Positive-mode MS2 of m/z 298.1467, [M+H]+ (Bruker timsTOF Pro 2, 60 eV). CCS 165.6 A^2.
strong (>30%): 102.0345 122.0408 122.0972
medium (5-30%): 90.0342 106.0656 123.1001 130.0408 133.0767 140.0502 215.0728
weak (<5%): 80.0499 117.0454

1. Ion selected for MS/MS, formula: C16H17FN5+
2. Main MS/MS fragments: 215.0728 C11H8FN4+
3. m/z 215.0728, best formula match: C11H8FN4+
4. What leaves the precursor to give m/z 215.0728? C5H9N
5. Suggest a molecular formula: C16H16FN5
6. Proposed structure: c1cc2nnc(-c3ccccc3F)n2nc1N1CCC(C)C1
